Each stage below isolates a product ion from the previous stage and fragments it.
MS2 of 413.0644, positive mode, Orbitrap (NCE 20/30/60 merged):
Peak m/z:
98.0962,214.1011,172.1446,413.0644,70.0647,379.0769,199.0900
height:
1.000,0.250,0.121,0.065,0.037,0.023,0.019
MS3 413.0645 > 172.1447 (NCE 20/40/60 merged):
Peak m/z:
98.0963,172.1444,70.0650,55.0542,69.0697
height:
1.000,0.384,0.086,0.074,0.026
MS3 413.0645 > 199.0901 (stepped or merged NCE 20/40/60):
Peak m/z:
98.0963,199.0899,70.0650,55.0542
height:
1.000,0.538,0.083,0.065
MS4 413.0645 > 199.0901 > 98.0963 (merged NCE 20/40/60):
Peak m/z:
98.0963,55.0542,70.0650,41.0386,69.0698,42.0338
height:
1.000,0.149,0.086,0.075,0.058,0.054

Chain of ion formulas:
C16H22BrN4O2S+ -(C8H4BrNOS)-> C8H18N3O+
C16H22BrN4O2S+ -(C7H7BrN2O)-> C9H15N2OS+ -(C3H3NOS)-> C6H12N+
{"adduct": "[M+H]+", "formula": "C16H21BrN4O2S", "smiles": "C(CC(=O)NNC(=S)NC(=O)c1ccc(Br)cc1)N1CCCCC1"}
